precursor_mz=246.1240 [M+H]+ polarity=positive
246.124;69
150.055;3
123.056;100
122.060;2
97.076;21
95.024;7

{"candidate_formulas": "C13H15N3O2 (+1.2 ppm), C8H18F3N3S (-2.6 ppm), C8H16ClN7 (+4.7 ppm), C12H20ClNO2 (-6.3 ppm); 10 CHNOPSFCl formulas within 10 ppm", "formula": "C13H15N3O2", "fragments": "150.055 C8H8NO2+, 123.056 C6H7N2O+, 97.076 C5H9N2+, 95.024 C4H3N2O+", "smiles": "CCn1cc(C(=O)Nc2ccc(C)c(O)c2)cn1", "instrument": "Bruker timsTOF Pro 2", "collision_energy": "20 eV", "ccs": "158.5"}
